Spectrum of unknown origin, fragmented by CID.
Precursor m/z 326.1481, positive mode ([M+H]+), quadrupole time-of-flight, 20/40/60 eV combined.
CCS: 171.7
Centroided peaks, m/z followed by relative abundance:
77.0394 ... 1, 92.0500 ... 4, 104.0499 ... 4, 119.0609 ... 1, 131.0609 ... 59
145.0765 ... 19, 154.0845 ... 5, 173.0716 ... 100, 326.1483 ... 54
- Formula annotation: C16H18F3N3O
- Propose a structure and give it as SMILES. O=C(CCc1nc2ccccc2[nH]1)N1CCCC(C(F)(F)F)C1
